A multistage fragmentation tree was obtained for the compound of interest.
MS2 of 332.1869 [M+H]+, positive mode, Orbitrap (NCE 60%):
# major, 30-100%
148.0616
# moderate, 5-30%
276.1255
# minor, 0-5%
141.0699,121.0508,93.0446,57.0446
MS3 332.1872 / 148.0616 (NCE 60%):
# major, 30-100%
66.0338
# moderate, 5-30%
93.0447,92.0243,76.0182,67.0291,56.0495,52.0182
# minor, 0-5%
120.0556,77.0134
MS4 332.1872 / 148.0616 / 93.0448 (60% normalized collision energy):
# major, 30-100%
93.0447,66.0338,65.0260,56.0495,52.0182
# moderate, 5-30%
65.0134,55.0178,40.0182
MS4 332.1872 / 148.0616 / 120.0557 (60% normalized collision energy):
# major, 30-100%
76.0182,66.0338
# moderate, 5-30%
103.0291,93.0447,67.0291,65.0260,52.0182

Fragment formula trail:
C20H22N5+, minus C14H16 gives C6H6N5+, minus CHN3 gives C5H5N2+
C20H22N5+, minus C14H16 gives C6H6N5+, minus N2 gives C6H6N3+
- Predicted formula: C20H21N5
- Classification: Benzenoids / Naphthalenes
- SMILES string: CC(C)(C)n1nc(Cc2cccc3ccccc23)c2c(N)ncnc21
